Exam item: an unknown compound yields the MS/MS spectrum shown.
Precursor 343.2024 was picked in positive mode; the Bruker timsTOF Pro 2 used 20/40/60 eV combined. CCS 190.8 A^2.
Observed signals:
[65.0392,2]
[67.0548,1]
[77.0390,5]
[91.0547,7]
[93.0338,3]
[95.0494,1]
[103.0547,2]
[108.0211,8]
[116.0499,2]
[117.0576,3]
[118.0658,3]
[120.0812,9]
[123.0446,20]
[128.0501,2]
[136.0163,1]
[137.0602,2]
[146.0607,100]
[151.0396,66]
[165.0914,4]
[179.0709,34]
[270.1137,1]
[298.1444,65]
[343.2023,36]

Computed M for [M+H]+: 343.2024 - 1.0073 = 342.1951
Within 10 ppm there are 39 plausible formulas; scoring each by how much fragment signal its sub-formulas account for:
C13H26N8OS +0.3 ppm, 97%
C17H27FN2O4 -1.1 ppm, 69%
C20H26N2O3 +2.3 ppm, 100%
C14H27N6O2P +5.3 ppm, 70%
We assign C20H26N2O3, which fits the MS/MS peaks best (+2.3 ppm; RDBE = 9).
So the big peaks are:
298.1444 C18H20NO3+, loss of dimethylamine or ethylamine (C2H7N)
179.0709 C10H11O3+, loss of C10H16N2
151.0396 C8H7O3+, loss of C12H20N2
146.0607 C9H8NO+, loss of C11H19NO2
123.0446 C7H7O2+, loss of C13H20N2O
120.0812 C8H10N+, loss of C12H17NO3
118.0658 C8H8N+, loss of C12H19NO3
91.0547 C7H7+, loss of C13H20N2O3; benzyl/tropylium
77.0390 C6H5+, loss of C14H22N2O3; phenyl
Rough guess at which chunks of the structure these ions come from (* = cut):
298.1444 *Cc1cc(C)ccc1NC(=O)c1ccc(OCC)c(OC)c1
179.0709 *C(=O)c1ccc(OCC)c(OC)c1
151.0396 *Oc1ccc(C(*)=O)cc1OC
146.0607 *Cc1cc(C)ccc1NC(*)=O
Taken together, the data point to N-{2-[(dimethylamino)methyl]-4-methylphenyl}-4-ethoxy-3-methoxybenzamide (C20H26N2O3; CCOc1ccc(C(=O)Nc2ccc(C)cc2CN(C)C)cc1OC).
